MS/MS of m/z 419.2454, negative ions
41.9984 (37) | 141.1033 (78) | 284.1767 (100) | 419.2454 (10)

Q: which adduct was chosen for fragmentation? [M-H]-. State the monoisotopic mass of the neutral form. 420.2525. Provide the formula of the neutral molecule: C25H32N4O2. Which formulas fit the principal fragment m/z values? 284.1767 C17H22N3O-; 141.1033 C7H13N2O-; 41.9984 CNO-. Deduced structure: c1ccc2c(CCNC(=O)CC3CCN(C(=O)c4[nH]c(C)c(C)c4C)CC3)c[nH]c2c1. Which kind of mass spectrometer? Orbitrap ID-X, MSn scans merged into one pseudo-MS2. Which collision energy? stepped or merged NCE 20/30/40/45/60.
